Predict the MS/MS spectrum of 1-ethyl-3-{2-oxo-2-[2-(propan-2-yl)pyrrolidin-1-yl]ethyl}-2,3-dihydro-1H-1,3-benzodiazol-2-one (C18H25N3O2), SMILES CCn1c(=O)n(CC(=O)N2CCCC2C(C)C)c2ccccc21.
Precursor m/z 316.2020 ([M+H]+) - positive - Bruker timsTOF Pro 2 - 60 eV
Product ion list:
ProductMz;norm. int.
92.050;0.08
119.061;1.00
132.068;0.02
147.056;0.32
147.092;0.08
175.087;0.37
